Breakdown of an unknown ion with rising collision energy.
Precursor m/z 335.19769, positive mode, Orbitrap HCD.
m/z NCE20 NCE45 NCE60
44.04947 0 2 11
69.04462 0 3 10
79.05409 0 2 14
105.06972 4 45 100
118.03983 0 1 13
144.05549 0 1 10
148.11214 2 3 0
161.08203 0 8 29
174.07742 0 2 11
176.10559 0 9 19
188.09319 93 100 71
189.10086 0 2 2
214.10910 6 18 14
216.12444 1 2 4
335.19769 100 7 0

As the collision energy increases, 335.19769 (C19H23N6+) gives way to 105.06972 (C8H9+) as the dominant ion.
Q: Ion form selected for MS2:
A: [M+H]+
Q: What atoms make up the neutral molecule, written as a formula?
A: C19H22N6
Q: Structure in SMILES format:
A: c1ccc(CCN2CCN(c3cc(-n4ccnc4)ncn3)CC2)cc1
